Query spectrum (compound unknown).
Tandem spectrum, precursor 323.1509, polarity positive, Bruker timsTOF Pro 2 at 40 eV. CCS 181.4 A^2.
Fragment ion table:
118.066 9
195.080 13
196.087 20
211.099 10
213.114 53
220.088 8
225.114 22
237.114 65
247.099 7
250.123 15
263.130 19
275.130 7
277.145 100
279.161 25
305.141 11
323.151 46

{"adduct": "[M+H]+", "fragments": "305.141 C18H17N4O+, 279.161 C17H19N4+, 277.145 C17H17N4+, 263.130 C16H15N4+, 237.114 C14H13N4+, 225.114 C13H13N4+, 213.114 C12H13N4+, 196.087 C12H10N3+", "formula": "C18H18N4O2", "rdbe": "12", "smiles": "C1c2ccccc2CN1c1ccnc(N2CC3C(C2)C3C(=O)O)n1"}
